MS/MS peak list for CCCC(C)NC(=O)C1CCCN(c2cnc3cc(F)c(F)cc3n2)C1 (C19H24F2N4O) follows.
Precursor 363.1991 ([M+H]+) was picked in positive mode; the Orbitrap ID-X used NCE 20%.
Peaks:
363.1988 100
276.0946 27
275.1106 8
248.0995 4
